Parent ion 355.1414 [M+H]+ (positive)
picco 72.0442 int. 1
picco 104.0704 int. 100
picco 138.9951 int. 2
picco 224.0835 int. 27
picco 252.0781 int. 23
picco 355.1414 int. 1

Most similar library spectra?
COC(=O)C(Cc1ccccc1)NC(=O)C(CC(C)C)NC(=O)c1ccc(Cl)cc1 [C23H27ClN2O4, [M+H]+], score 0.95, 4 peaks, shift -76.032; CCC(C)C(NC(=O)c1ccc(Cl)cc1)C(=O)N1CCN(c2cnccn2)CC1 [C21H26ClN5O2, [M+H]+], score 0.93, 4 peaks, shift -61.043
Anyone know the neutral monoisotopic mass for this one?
354.1346
Candidate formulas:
C17H23ClN2O4 (-1.4 ppm), C11H24ClN6O3P (+1.5 ppm), C18H18F4N2O (-4.0 ppm), C14H23FO9 (+4.3 ppm); 35 CHNOPSFCl formulas within 5 ppm
Deduce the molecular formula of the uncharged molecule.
C17H23ClN2O4
Label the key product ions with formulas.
252.0781 C13H15ClNO2+, 224.0835 C12H15ClNO+, 104.0704 C4H10NO2+
Which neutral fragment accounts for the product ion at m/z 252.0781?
C4H9NO2
What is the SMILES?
COC(=O)CCNC(=O)C(CC(C)C)NC(=O)c1ccc(Cl)cc1
Which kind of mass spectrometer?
Orbitrap ID-X
CE:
NCE 15
